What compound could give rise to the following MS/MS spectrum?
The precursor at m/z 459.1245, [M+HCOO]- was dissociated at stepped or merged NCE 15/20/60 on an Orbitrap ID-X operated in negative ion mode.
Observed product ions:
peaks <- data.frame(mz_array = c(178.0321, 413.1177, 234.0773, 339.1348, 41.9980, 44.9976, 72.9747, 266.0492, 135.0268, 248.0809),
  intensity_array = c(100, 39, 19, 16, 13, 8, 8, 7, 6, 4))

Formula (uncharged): C22H18N6OS. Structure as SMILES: O=C(CSc1nnc2c3cc(-c4ccccc4)nn3ccn12)NCc1ccccc1. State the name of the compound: N-BENZYL-2-[(9-PHENYLPYRAZOLO[1,5-A][1,2,4]TRIAZOLO[3,4-C]PYRAZIN-3-YL)SULFANYL]ACETAMIDE.
